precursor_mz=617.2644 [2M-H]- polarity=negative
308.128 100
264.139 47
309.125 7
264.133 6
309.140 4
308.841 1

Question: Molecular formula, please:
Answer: C19H19NO3
Question: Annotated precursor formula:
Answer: C38H37N2O6-
Question: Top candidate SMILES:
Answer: CCC1c2ccccc2CCN1C(=O)c1cccc(C(=O)O)c1
Question: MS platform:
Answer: Bruker timsTOF Pro 2
Question: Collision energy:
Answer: 40 eV
Question: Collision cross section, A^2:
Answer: 246.7
